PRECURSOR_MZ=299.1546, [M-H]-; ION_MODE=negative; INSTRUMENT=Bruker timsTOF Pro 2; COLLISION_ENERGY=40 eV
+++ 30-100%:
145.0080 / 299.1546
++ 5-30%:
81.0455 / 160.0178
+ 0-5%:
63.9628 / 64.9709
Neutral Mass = 300.1620
Candidate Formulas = C13H24N4O2S (-0.4 ppm), C13H21F5N2 (-2.0 ppm), C21H20N2 (-2.6 ppm), C8H19F3N8O (-5.0 ppm), C20H25Cl (-8.7 ppm); 21 CHNOPSFCl formulas within 10 ppm
Formula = C13H24N4O2S
Precursor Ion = C13H23N4O2S-
Fragments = 160.0178 C4H6N3O2S-, 145.0080 C4H5N2O2S-, 81.0455 C4H5N2-
Groups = tertiary amine, sulfonamide, piperidine, pyrazole
Smiles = Cn1nccc1S(=O)(=O)NCCN1CCCC(C)(C)C1
